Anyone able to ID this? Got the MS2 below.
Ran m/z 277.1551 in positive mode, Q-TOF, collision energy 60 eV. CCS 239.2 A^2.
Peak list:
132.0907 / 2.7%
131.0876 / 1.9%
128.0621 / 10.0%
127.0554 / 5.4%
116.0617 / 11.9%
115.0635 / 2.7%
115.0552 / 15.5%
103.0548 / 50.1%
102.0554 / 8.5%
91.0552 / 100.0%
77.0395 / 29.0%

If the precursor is [M+H]+, then M = 277.1551 - 1.0073 = 276.1478 Da.
A 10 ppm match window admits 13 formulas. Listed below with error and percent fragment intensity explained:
C15H20N2O3 +1.6 ppm, 100%
C9H21N6O2P +5.3 ppm, 72%
C8H17FN8O2 +7.1 ppm, 79%
C13H17FN6 -7.4 ppm, 94%
Note: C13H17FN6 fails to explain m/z 102.0554, but C15H20N2O3 accounts for it as C4H8NO2+.
Fragments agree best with C15H20N2O3, which has 7 rings plus double bonds and a +1.6 ppm error.
Identify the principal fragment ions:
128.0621 C10H8+, loss of C5H13N2O3
116.0617 C9H8+, loss of C6H13N2O3
115.0552 C9H7+, loss of C6H14N2O3
103.0548 C8H7+, loss of C7H14N2O3
102.0554 C4H8NO2+, loss of C11H13NO
91.0552 C7H7+, loss of C8H14N2O3
77.0395 C6H5+, loss of C9H16N2O3; phenyl
Fragment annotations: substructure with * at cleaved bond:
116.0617 *C1(c2ccccc2)CC1
115.0552 *C1(c2ccccc2)CC1
102.0554 *CN(C)C(=O)OC
77.0395 *c1ccccc1
In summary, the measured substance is COC(=O)N(C)CC(=O)NCC1(c2ccccc2)CC1, of composition C15H20N2O3.
